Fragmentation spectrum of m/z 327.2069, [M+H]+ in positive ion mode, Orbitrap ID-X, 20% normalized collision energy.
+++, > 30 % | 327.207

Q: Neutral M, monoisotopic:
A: 326.1994
Q: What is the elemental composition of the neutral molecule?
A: C20H26N2O2
